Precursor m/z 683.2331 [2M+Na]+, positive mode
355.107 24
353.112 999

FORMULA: C17H18N2O5
INSTRUMENT: Bruker timsTOF Pro 2
COLLISION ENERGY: 20 eV
CCS: 275.5
